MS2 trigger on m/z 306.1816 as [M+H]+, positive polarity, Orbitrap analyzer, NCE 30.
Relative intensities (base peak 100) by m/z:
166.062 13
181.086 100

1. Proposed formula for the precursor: C16H24N3O3+
2. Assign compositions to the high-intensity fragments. 181.086 C10H13O3+; 166.062 C9H10O3+
3. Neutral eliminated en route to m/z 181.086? C6H11N3
4. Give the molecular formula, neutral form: C16H23N3O3
5. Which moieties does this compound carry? methoxy; secondary amine; benzene ring; imidazole
6. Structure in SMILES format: COc1ccc(CNCCCn2ccnc2)c(OC)c1OC
